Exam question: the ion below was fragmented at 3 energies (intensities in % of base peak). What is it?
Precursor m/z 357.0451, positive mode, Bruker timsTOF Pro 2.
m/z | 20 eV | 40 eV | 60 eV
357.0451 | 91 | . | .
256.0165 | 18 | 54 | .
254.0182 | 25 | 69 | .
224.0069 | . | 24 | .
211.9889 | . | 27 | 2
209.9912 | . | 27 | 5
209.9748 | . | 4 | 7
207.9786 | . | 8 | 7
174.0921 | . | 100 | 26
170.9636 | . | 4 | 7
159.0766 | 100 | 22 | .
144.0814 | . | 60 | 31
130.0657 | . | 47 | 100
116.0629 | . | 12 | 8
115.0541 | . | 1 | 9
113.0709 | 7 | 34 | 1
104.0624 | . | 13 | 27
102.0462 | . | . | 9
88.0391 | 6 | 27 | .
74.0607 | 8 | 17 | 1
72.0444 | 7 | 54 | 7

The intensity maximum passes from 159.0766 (C6H11N2O3+) at low energy to 130.0657 (C9H8N+) at high energy.
{"adduct": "[M+H]+", "fragments": "254.0182 C11H13BrNO+; 224.0069 C10H11BrN+; 209.9912 C9H9BrN+; 174.0921 C11H12NO+; 159.0766 C6H11N2O3+; 144.0814 C10H10N+; 130.0657 C9H8N+; 116.0629 C9H8+", "formula": "C14H17BrN2O4", "smiles": "O=C(O)CNC(=O)CN1CCOC(c2ccccc2Br)C1", "name": "2-{2-[2-(2-bromophenyl)morpholin-4-yl]acetamido}acetic acid"}
